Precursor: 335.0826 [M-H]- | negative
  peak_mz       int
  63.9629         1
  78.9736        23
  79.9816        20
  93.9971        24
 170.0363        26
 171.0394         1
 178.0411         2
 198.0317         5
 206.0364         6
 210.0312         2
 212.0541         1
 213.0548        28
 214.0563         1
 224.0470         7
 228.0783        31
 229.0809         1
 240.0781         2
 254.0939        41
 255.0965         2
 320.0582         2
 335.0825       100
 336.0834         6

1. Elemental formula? C14H16N4O4S
2. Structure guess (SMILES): COc1cc(OC)c2ncc(C#N)c(NCCS(N)(=O)=O)c2c1
3. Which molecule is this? 2-[(3-cyano-6,8-dimethoxyquinolin-4-yl)amino]ethane-1-sulfonamide
4. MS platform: Bruker timsTOF Pro 2
5. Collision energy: 20/40/60 eV combined
6. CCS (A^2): 174.8
